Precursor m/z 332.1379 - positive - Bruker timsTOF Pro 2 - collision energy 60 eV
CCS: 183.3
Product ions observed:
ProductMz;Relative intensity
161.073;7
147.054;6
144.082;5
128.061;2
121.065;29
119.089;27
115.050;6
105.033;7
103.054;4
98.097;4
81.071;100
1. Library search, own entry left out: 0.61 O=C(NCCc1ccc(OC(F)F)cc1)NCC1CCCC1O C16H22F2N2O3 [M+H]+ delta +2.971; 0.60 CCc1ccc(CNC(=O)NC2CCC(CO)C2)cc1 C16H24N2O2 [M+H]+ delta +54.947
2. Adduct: [M+Na]+
3. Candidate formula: C18H19N3O2
4. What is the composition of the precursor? C18H19N3NaO2+
5. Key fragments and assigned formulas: 147.054 C8H7N2O+; 144.082 C10H10N+; 121.065 C8H9O+; 105.033 C7H5O+; 81.071 C6H9+
6. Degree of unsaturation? 11
7. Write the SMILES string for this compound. CCc1ccc(C2CCCN2C(=O)c2n[nH]c3ccccc23)o1
8. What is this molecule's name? 3-[2-(5-ethylfuran-2-yl)pyrrolidine-1-carbonyl]-1H-indazole
